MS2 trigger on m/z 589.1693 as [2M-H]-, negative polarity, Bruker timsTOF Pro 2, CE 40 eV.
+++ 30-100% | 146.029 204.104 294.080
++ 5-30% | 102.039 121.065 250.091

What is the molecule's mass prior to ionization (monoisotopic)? 295.0878. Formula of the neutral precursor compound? C14H17NO4S. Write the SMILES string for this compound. COc1cccc(CC(=O)NC2(C(=O)O)CCSC2)c1. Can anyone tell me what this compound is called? 3-[2-(3-methoxyphenyl)acetamido]thiolane-3-carboxylic acid.
